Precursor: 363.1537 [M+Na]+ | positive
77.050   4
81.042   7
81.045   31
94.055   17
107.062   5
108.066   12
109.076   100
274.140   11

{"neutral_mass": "340.1648", "formula": "C17H20N6O2", "precursor_ion": "C17H20N6NaO2+", "smiles": "n1(CCCOC(=O)c2cn(-c3nc(C)cc(C)n3)nc2C)cccn1", "instrument": "Bruker timsTOF Pro 2", "collision_energy": "60 eV", "ccs": "191.7"}
